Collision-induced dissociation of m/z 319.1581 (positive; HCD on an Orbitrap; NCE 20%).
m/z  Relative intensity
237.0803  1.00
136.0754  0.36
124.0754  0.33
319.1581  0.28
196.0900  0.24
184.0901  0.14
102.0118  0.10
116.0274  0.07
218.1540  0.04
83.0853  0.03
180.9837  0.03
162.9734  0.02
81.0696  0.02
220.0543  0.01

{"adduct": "[M+H]+", "formula": "C16H22N4OS", "smiles": "COc1cccc(NCc2n[nH]c(=S)n2C2CCCCC2)c1"}
